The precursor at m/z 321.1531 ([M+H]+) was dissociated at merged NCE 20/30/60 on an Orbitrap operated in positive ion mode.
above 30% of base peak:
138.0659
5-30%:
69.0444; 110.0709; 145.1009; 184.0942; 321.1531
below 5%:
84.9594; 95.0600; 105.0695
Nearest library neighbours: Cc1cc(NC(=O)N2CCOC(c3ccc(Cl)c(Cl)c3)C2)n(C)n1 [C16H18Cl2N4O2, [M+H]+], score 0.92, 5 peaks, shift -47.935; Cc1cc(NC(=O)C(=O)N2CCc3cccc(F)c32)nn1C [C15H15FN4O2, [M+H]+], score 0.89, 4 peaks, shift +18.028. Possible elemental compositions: C11H16N10O2 (+0.2 ppm), C13H19F3N4O2 (-0.6 ppm), C8H20ClF3N8 (+2.1 ppm), C18H24O3S (+3.8 ppm), C17H27Cl2F (-4.9 ppm); 18 CHNOPSFCl formulas within 5 ppm. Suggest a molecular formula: C13H19F3N4O2. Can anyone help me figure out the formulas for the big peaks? 184.0942 C7H13F3NO+; 138.0659 C6H8N3O+; 69.0444 C3H5N2+. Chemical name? N-(1,3-dimethyl-1H-pyrazol-5-yl)-4-hydroxy-4-(trifluoromethyl)azepane-1-carboxamide. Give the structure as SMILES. Cc1cc(NC(=O)N2CCCC(O)(C(F)(F)F)CC2)n(C)n1.
